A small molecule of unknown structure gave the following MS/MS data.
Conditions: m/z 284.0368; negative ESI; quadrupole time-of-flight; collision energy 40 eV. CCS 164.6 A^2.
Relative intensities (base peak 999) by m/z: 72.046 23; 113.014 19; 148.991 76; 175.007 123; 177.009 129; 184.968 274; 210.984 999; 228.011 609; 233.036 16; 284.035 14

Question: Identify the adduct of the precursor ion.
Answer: [M-H]-
Question: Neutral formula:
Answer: C12H13Cl2N3O
Question: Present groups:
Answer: amide; benzene ring; imidazole; aryl chloride
Question: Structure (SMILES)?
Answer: CCC(=O)NC(C)c1nc2cc(Cl)c(Cl)cc2[nH]1
Question: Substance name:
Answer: N-[1-(5,6-dichloro-1H-1,3-benzodiazol-2-yl)ethyl]propanamide
